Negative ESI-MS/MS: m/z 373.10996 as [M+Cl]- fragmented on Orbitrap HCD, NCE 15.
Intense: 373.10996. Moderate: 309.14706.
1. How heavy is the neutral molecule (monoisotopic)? 338.1413
2. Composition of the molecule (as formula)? C15H22N4O3S
3. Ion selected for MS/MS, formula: C15H22ClN4O3S-
4. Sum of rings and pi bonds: 7
5. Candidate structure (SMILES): Cc1cc2c(cc1NC(=O)NC1CCCC1)N(C)S(=O)(=O)N2C
